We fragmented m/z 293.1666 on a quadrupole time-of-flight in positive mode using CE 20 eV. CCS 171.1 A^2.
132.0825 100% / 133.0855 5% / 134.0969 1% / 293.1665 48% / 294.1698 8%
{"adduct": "[M+H]+", "formula": "C16H21FN2O2", "fragments": "132.0825 C6H11FNO+", "groups": "amide, alcohol, tertiary amine, benzene ring, pyrrolidine", "smiles": "O=C(CN1CC(F)CC1CO)N1CCc2ccccc2C1"}
